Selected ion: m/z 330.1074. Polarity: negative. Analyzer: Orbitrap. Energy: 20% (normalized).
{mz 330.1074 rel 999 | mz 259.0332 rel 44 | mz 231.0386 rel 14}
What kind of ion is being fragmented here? [M-H]-. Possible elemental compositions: C10H22ClN3O7 (+0.1 ppm), C9H22N3O8P (+0.7 ppm), C14H16F3N3O3 (+0.9 ppm), C9H20ClF2N7S (-3.2 ppm); 31 CHNOPSFCl formulas within 5 ppm. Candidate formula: C14H16F3N3O3. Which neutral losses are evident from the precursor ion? C4H9N (pyrrolidine) to 259.0332. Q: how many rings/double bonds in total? 7. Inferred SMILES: CC(NC(=O)c1c[nH]c(=O)c(C(F)(F)F)c1)C(=O)N1CCCC1.
